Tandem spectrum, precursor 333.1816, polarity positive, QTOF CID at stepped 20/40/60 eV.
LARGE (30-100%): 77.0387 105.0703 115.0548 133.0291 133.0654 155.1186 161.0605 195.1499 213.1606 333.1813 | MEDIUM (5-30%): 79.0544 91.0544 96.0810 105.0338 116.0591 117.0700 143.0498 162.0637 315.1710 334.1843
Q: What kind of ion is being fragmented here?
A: [M+H]+
Q: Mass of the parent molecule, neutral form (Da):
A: 332.1736
Q: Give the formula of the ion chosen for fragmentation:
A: C18H25N2O4+
Q: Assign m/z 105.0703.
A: C8H9+
Q: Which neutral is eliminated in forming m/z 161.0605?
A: C8H16N2O2
Q: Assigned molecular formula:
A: C18H24N2O4
Q: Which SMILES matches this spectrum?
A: C(=O)(CC1(O)CCCN(C(=O)c2ccccc2OC2CC2)C1)NC
Q: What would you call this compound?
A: 2-[1-(2-cyclopropoxybenzoyl)-3-hydroxypiperidin-3-yl]-N-methylacetamide
